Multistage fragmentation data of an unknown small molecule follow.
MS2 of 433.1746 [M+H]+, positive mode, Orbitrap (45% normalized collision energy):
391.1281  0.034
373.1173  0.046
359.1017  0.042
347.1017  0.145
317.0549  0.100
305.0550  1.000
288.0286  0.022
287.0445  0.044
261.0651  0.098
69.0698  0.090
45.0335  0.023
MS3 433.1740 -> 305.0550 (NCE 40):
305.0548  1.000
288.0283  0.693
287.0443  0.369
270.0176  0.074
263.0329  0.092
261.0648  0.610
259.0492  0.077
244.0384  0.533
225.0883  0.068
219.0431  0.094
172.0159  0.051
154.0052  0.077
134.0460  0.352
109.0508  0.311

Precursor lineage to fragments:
C20H26ClN6O3+ -(C8H16O)-> C12H10ClN6O2+
Neutral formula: C20H25ClN6O3. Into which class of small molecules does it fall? Organoheterocyclic compounds > Imidazopyrimidines > Purines and purine derivatives. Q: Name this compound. Purvalanol B. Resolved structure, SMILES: CC(C)C(CO)Nc1nc(Nc2ccc(C(=O)O)c(Cl)c2)c2ncn(C(C)C)c2n1.
